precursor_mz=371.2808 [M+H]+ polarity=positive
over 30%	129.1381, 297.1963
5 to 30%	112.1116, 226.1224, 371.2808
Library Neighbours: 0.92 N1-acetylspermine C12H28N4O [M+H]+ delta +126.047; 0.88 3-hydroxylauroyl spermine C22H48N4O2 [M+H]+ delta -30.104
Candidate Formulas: C22H34N4O (+0.7 ppm), C22H42S2 (+2.0 ppm), C17H34F4N4 (+4.2 ppm); 11 CHNOPSFCl formulas within 5 ppm
Formula: C22H34N4O
Fragments: 297.1963 C19H25N2O+; 226.1224 C15H16NO+; 129.1381 C7H17N2+; 112.1116 C7H14N+
Name: Naspm
Smiles: NCCCNCCCCNCCCNC(=O)Cc1cccc2ccccc12
Instrument: Orbitrap ID-X
Collision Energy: NCE 20%
